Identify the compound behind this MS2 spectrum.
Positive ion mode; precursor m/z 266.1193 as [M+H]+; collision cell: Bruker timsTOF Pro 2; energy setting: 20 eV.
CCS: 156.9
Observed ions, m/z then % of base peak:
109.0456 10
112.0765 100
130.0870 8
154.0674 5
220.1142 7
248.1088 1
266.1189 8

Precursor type [M+H]+; M(neutral) = 266.1193 - 1.0073 = 265.1120 Da.
Of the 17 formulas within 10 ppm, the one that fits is C14H16FNO3 (+2.3 ppm, RDBE 7).
Sub-formulas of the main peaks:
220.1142 C13H15FNO+, loss of formic acid (or H2O + CO) (CH2O2)
154.0674 C8H9FNO+, loss of C6H8O2
130.0870 C6H12NO2+, loss of C8H5FO
112.0765 C6H10NO+, loss of C8H7FO2
109.0456 C7H6F+, loss of C7H11NO3; fluorobenzyl
Likely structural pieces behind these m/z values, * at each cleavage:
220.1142 *C1CCC(NC(=O)Cc2ccccc2F)C1
154.0674 *NC(=O)Cc1ccccc1F
130.0870 *NC1CCC(C(=O)O)C1
109.0456 *Cc1ccccc1F
Thus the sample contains 3-[2-(2-fluorophenyl)acetamido]cyclopentane-1-carboxylic acid (C14H16FNO3), drawn as O=C(Cc1ccccc1F)NC1CCC(C(=O)O)C1.
